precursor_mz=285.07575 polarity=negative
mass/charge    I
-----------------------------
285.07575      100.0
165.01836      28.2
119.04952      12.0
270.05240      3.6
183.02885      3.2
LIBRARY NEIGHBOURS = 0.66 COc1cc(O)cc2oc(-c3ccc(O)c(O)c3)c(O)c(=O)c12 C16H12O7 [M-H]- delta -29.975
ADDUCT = [M-H]-
FORMULA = C16H14O5
FRAGMENTS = 270.05240 C15H10O5-; 165.01836 C8H5O4-; 119.04952 C8H7O-
NEUTRAL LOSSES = CH3 (a methyl radical) to 270.05240
CLASS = Linear 1,3-diarylpropanoids
NP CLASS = Shikimates and Phenylpropanoids; Flavonoids
GROUPS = ketone, phenol, methoxy, benzene ring
SMILES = COc1cc(O)cc(O)c1C(=O)C=Cc1ccc(O)cc1
NAME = Helichrysetin
MAIN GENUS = Alpinia
INSTRUMENT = Orbitrap ID-X
COLLISION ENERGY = NCE 20
